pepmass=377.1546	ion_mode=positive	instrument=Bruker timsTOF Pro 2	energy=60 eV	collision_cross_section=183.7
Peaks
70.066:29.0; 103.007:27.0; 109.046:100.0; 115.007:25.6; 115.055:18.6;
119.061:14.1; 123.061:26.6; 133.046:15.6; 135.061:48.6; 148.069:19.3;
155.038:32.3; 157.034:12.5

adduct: [M+H]+
formula: C19H22ClFN4O
name: 3-(4-chloro-1H-pyrazol-1-yl)-N-({1-[(4-fluorophenyl)methyl]cyclopropyl}methyl)pyrrolidine-1-carboxamide
smiles: O=C(NCC1(Cc2ccc(F)cc2)CC1)N1CCC(n2cc(Cl)cn2)C1
